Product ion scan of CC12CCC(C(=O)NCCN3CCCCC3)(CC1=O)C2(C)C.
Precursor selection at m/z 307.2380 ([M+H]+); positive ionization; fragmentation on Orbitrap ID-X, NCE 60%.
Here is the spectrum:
(86.0960 14);(138.0908 39);(194.1534 74);(222.1485 100)
